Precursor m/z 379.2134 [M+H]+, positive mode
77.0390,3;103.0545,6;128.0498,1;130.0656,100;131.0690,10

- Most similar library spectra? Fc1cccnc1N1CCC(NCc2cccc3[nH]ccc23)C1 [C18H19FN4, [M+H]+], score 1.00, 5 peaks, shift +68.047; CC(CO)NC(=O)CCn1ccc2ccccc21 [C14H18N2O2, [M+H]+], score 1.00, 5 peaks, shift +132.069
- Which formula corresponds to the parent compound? C22H26N4O2
- Structural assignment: CCNC(=O)c1cccc(NC(=O)CN(CC)Cc2ccc3[nH]ccc3c2)c1
- Which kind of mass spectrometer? Bruker timsTOF Pro 2
- Collision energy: 60 eV
- Collision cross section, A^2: 192.0
